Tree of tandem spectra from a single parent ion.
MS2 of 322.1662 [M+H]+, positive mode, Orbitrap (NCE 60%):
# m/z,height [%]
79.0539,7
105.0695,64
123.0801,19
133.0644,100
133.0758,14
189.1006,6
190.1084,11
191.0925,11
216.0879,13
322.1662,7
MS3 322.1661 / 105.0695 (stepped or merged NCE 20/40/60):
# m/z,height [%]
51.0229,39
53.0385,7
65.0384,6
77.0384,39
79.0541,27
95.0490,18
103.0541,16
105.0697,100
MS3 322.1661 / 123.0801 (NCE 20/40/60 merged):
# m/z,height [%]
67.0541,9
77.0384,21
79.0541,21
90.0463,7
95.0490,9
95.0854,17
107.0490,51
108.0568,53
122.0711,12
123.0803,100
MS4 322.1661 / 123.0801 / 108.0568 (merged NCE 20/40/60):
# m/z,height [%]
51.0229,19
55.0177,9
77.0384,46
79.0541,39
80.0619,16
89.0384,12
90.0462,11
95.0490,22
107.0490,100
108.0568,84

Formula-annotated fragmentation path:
C18H20N5O+, minus C10H11N5O gives C8H9+
- Identify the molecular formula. C18H19N5O
- Structural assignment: Cc1ccc(C)c(C(=O)Nc2cnc(-n3nc(C)cc3C)nc2)c1
